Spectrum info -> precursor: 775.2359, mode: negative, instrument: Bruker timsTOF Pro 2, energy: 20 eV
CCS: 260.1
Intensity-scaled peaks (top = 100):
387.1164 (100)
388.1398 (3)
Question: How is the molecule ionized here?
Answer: [2M-H]-
Question: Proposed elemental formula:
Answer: C20H18F2N2O4
Question: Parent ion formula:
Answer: C40H35F4N4O8-
Question: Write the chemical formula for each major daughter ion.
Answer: 387.1164 C20H17F2N2O4-
